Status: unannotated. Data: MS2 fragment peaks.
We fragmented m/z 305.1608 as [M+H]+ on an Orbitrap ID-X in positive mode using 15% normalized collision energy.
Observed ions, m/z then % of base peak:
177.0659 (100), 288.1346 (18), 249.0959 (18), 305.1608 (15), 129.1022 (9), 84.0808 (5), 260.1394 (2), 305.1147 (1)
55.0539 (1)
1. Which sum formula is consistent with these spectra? C15H20N4O3
2. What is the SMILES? NC(=O)C1CCCCN1C(=O)Cn1cnc2c(c1=O)CCC2
